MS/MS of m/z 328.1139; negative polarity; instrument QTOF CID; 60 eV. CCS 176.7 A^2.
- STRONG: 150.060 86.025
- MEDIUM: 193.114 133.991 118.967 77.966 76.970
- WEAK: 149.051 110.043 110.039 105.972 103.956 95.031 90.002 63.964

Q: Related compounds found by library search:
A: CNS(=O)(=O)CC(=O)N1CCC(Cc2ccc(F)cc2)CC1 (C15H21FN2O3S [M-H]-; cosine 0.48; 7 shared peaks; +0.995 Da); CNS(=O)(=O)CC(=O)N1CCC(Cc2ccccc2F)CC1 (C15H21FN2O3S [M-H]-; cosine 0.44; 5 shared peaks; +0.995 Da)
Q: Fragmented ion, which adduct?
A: [M-H]-
Q: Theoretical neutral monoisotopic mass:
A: 329.1209
Q: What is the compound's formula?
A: C14H20FN3O3S
Q: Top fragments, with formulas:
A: 118.967 C2HNO3S-; 77.966 NO2S-; 76.970 CHO2S-
Q: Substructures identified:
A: amide, aniline nitrogen, sulfonamide, benzene ring, aryl fluoride
Q: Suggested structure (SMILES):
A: CCCN1CCN(C(=O)CS(=O)(=O)NC)c2cc(F)ccc21
Q: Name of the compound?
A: 2-(7-fluoro-4-propyl-1,2,3,4-tetrahydroquinoxalin-1-yl)-N-methyl-2-oxoethane-1-sulfonamide
